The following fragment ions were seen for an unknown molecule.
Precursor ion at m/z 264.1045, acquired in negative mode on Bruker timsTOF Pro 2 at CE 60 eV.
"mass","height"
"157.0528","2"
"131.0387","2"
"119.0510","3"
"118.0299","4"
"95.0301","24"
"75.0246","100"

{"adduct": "[M-H]-", "formula": "C14H16FNO3", "smiles": "O=C(NC1(C(=O)O)CCCCC1)c1ccccc1F"}
